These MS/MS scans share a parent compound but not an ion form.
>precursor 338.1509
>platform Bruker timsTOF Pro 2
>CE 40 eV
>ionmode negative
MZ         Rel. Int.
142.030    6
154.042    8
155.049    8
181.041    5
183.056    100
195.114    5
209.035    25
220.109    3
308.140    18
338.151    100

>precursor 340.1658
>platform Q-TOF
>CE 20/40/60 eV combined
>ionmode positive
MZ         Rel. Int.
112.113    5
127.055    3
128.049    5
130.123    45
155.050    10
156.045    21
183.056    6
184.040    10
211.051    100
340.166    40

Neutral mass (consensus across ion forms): 339.1582 from 338.1509 as [M-H]-, 339.1585 from 340.1658 as [M+H]+
1. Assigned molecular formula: C19H21N3O3
2. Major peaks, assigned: from the [M+H]+ precursor, 211.051 C12H7N2O2+; 183.056 C11H7N2O+; 130.123 C7H16NO+; 112.113 C7H14N+
3. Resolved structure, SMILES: O=C(c1c[nH]nc1-c1cc2ccccc2o1)N1CCCCC(CO)C1
